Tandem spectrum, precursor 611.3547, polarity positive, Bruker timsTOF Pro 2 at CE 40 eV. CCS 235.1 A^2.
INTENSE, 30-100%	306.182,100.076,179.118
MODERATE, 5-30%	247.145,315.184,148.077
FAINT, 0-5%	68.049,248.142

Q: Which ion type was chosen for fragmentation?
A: [2M+H]+
Q: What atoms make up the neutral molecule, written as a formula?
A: C16H23N3O3
Q: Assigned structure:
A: CNC(=O)c1ccc(CN(C)C(=O)C2CC(OC)CN2)cc1
